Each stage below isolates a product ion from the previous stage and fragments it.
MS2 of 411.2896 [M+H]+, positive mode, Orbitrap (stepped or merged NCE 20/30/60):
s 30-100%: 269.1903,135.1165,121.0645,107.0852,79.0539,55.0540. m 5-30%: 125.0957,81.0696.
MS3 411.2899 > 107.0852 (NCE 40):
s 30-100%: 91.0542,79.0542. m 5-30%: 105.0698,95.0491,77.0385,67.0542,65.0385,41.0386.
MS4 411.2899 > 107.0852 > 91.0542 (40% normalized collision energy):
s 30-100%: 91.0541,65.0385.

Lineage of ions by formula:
C27H39O3+ -(C19H28O3)-> C8H11+ -(CH4)-> C7H7+
1. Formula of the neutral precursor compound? C27H38O3
2. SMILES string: CC12C=CC(=O)C=C1CCC1C2CCC2(C)C(OC(=O)CCC3CCCC3)CCC12
3. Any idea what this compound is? Boldenone Cypionate
